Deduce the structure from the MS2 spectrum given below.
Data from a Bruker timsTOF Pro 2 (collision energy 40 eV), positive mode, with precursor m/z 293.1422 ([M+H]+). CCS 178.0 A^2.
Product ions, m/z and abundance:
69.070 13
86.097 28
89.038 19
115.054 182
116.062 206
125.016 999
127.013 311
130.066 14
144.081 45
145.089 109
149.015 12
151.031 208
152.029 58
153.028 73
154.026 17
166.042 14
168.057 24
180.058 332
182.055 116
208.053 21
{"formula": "C16H21ClN2O", "smiles": "O=C(CNC1(c2cccc(Cl)c2)CC1)NC1CCCC1"}
